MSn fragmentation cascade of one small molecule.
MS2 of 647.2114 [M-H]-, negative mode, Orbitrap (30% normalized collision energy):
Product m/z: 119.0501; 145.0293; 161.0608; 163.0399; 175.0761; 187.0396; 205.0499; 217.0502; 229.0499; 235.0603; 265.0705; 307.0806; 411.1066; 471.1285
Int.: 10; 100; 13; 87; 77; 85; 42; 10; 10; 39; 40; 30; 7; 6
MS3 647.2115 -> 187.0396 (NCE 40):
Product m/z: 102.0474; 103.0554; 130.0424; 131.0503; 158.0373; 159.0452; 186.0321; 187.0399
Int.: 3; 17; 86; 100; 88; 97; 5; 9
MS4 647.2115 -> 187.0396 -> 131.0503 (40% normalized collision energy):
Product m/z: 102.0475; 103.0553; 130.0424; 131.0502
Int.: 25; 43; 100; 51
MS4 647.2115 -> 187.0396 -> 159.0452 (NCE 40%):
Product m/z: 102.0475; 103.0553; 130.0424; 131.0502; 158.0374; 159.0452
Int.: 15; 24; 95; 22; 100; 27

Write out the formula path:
C35H35O12- -(C24H28O9)-> C11H7O3- -(C2O2)-> C9H7O-
C35H35O12- -(C24H28O9)-> C11H7O3- -(CO)-> C10H7O2-
Assigned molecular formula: C35H36O12. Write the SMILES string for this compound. CC1CC(OC2OC(COC(=O)C=Cc3ccc(O)cc3)C(OC(=O)C=Cc3ccc(O)cc3)C(O)C2O)Cc2cc(O)cc(O)c21. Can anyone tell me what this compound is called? feroxin B.
